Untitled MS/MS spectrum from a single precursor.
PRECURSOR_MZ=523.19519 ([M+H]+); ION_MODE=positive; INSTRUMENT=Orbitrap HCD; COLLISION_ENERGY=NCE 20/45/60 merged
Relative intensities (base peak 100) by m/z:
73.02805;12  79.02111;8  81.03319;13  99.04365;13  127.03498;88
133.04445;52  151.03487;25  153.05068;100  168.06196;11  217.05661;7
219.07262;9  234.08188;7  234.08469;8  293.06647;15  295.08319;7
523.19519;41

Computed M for [M+H]+: 523.19519 - 1.0073 = 522.1879
Formula: C23H28F2N6O4S, +3.5 ppm, RDBE 12 (one of 214 candidates at 5 ppm).
Annotated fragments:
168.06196 C9H8F2N+, loss of C14H21N5O4S
153.05068 C9H7F2+, loss of C14H22N6O4S
151.03487 C9H5F2+, loss of C14H24N6O4S
133.04445 C9H6F+, loss of C14H23FN6O4S
127.03498 C7H5F2+, loss of C16H24N6O4S
99.04365 C5H7O2+, loss of C18H22F2N6O2S
81.03319 C5H5O+, loss of C18H24F2N6O3S
73.02805 C3H5O2+, loss of C20H24F2N6O2S
Thus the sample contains Ticagrelor (C23H28F2N6O4S), drawn as C(C)CSc1nc(NC2CC2c2ccc(F)c(F)c2)c2nnn(C3CC(OCCO)C(O)C3O)c2n1.
